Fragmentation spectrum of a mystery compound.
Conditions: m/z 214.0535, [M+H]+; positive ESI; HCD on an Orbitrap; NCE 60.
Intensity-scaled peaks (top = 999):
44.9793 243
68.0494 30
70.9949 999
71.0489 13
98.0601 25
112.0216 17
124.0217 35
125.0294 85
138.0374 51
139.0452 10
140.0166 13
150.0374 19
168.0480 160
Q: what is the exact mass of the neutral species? 213.0460. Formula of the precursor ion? C9H12NO3S+. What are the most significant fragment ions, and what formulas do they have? 168.0480 C8H10NOS+, 138.0374 C7H8NS+, 125.0294 C6H7NS+, 124.0217 C6H6NS+. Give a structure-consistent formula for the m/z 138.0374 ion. C7H8NS+. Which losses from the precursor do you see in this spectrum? CH2O2 (formic acid (or H2O + CO)) to 168.0480. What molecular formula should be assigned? C9H11NO3S. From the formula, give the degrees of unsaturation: 5. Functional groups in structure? carboxylic acid; thiazole. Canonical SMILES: O=C(O)Cc1csc(C2CCOC2)n1.
